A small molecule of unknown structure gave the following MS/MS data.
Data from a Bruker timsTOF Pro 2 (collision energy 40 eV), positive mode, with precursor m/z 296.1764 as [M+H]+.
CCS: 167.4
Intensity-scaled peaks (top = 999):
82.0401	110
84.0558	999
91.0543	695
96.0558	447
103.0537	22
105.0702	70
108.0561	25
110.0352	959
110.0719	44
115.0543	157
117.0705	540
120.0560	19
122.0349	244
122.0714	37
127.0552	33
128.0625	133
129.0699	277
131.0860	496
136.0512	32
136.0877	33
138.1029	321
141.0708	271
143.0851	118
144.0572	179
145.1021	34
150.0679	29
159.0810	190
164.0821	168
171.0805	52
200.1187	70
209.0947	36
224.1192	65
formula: C18H21N3O
smiles: c1(C2CC2CC(=O)Nc2ccnn2CC2CC2)ccccc1
